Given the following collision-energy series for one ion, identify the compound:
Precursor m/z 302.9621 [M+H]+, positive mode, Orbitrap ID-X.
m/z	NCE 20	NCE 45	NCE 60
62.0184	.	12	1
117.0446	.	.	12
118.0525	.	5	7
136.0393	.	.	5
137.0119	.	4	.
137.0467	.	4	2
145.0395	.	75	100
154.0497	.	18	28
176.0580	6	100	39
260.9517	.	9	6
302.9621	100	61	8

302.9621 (C9H8IN2O2+) is most intense at low collision energy but is overtaken by 145.0395 (C8H5N2O+) at high collision energy.
Q: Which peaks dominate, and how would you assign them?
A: 176.0580 C9H8N2O2+; 145.0395 C8H5N2O+; 117.0446 C7H5N2+
Q: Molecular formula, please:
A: C9H7IN2O2
Q: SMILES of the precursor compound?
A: COC(=O)c1ccc2ncc(I)n2c1
